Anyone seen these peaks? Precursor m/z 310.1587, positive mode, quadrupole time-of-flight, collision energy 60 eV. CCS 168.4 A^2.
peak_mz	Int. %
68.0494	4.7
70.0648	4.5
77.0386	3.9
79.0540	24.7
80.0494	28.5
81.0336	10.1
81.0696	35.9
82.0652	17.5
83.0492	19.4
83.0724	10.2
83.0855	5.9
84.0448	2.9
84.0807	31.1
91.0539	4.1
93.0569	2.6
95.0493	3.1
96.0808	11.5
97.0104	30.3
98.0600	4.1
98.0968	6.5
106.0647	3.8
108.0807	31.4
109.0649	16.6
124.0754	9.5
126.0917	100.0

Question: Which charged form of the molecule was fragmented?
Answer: [M+H]+
Question: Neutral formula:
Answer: C15H23N3O2S
Question: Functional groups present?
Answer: amide, urea, piperidine, thiophene
Question: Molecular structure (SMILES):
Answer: CC(CNC(=O)N1CCCC(CC(N)=O)C1)c1ccsc1
